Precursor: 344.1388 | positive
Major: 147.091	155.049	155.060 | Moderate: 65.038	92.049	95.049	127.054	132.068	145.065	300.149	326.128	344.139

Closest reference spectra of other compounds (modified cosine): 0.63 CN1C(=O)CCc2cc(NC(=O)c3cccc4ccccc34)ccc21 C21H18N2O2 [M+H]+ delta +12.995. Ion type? [M+H]+. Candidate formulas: C21H17N3O2 (-1.6 ppm), C11H23FN3O6P (+2.0 ppm), C10H19F2N5O6 (+3.4 ppm), C12H25NO8S (+4.2 ppm), C15H23Cl2N5 (-4.5 ppm); 30 CHNOPSFCl formulas within 5 ppm. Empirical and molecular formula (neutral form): C21H17N3O2. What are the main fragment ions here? 326.128 C21H16N3O+; 300.149 C20H18N3+; 155.060 C10H7N2+; 155.049 C11H7O+; 147.091 C9H11N2+; 132.068 C8H8N2+; 127.054 C10H7+. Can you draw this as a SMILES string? Cc1nc2cccc(C)n2c(=O)c1NC(=O)c1ccc2ccccc2c1. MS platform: Orbitrap ID-X, MSn scans merged into one pseudo-MS2. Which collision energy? merged NCE 20/30/40/60.
